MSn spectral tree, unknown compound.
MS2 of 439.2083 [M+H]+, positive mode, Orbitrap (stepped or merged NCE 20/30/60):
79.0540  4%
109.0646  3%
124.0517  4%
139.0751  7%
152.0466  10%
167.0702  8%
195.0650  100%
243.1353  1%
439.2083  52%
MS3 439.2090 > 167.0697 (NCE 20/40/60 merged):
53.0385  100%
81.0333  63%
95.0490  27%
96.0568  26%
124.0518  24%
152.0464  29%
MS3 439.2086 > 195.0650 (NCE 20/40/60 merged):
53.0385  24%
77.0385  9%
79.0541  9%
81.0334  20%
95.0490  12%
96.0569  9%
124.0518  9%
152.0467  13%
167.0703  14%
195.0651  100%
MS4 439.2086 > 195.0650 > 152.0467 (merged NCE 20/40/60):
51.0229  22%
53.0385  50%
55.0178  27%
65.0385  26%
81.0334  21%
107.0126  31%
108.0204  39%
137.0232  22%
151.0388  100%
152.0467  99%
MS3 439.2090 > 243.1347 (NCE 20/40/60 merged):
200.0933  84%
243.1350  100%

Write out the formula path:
C22H27N6O4+ -(C13H16N6O)-> C9H11O3+
C22H27N6O4+ -(C12H16N6)-> C10H11O4+ -(C2H3O)-> C8H8O3+
C22H27N6O4+ -(C10H12O4)-> C12H15N6+
1. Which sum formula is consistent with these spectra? C22H26N6O4
2. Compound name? 9-methyl-6-[5-(3,4,5-trimethoxybenzoyl)-octahydropyrrolo[3,4-c]pyrrol-2-yl]-9H-purine
3. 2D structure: COc1cc(C(=O)N2CC3CN(c4ncnc5c4ncn5C)CC3C2)cc(OC)c1OC
